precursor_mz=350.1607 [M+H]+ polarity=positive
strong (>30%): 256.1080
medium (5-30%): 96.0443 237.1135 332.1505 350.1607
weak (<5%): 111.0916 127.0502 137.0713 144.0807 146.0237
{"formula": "C19H19N5O2", "fragments": "332.1505 C19H18N5O+, 256.1080 C14H14N3O2+, 137.0713 C7H9N2O+", "smiles": "CCn1nc(C)cc1C(=O)Nc1cccc(C(=O)Nc2ccccn2)c1", "instrument": "Orbitrap ID-X", "collision_energy": "NCE 30"}
